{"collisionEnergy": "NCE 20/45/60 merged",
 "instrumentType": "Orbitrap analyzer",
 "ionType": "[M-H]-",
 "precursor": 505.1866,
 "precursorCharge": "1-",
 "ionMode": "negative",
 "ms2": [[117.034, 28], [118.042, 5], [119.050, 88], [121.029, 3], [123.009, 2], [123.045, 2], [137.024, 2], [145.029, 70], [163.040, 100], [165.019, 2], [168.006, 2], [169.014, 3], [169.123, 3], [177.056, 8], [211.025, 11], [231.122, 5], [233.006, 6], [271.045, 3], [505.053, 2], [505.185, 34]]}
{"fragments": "177.056 C10H9O3-, 163.040 C9H7O3-, 145.029 C9H5O2-, 121.029 C7H5O2-, 119.050 C8H7O-, 118.042 C8H6O-, 117.034 C8H5O-", "formula": "C29H30O8", "rdbe": "15", "groups": "ester; phenol; methoxy; benzene ring", "smiles": "c1cc(C=CC(=O)OCC2C(Cc3ccc(O)c(OC)c3)COC2c2ccc(O)c(OC)c2)ccc1O", "name": "Lariciresinol p-coumarate", "reported_from": "Larix gmelinii"}
